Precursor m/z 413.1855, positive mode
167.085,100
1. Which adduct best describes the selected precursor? [M+H]+
2. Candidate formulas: C18H28N4O5S (+0.4 ppm), C26H24N2O3 (-1.1 ppm), C13H29ClF4N6S (-4.1 ppm), C24H23F3N2O (+4.8 ppm); 63 CHNOPSFCl formulas within 5 ppm
3. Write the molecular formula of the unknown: C26H24N2O3
4. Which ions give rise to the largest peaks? 167.085 C13H11+
5. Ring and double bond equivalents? 16
6. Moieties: lactone, urea, benzene ring, piperidine
7. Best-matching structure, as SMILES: O=C1OC2(CCN(C(=O)NC(c3ccccc3)c3ccccc3)CC2)c2ccccc21
8. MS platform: Orbitrap ID-X
9. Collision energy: 30% (normalized)
